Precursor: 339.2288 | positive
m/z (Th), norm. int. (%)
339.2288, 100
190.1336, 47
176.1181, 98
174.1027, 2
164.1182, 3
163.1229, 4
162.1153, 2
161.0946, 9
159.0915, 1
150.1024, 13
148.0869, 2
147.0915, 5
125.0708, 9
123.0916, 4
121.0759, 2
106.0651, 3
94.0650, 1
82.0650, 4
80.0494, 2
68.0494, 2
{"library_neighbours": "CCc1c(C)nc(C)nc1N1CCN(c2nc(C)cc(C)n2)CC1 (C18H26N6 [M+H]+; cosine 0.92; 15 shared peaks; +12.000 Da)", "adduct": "[M+H]+", "neutral_mass": "338.2219", "formula": "C19H26N6", "precursor_ion": "C19H27N6+", "smiles": "c1c(C)nc(N2CCN(c3nc(C4CC4)nc(C)c3C)CC2)nc1C", "instrument": "Orbitrap ID-X", "collision_energy": "NCE 20/45/60 merged"}
